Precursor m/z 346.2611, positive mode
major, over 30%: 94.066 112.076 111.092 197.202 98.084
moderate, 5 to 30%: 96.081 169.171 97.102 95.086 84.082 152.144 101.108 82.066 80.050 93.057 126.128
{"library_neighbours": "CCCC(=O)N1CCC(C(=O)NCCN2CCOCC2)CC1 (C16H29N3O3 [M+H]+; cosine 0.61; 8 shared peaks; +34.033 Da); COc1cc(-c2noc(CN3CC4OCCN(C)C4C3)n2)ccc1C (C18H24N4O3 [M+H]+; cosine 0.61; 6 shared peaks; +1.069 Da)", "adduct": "[M+H]+", "formula": "C19H31N5O", "smiles": "O=C(Cn1cc(C2CC2)nn1)N1CCCN(CC2CCCCC2)CC1", "name": "1-[4-(cyclohexylmethyl)-1,4-diazepan-1-yl]-2-(4-cyclopropyl-1H-1,2,3-triazol-1-yl)ethan-1-one", "instrument": "Bruker timsTOF Pro 2", "collision_energy": "60 eV", "ccs": "183.0"}
